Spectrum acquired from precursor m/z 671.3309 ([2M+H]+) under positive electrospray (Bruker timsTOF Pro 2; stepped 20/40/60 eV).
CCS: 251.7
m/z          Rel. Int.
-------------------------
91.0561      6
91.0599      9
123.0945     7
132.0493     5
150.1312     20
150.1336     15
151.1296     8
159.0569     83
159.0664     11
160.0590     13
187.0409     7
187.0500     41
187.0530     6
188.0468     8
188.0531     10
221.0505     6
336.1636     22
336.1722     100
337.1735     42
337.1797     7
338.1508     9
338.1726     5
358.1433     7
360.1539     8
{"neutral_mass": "335.1634", "formula": "C20H21N3O2", "precursor_ion": "C40H43N6O4+", "diagnostic_ions": "91.0561 = benzyl/tropylium", "smiles": "CC(C)N(Cc1ccccc1)C(=O)Cn1ncc2ccccc2c1=O"}
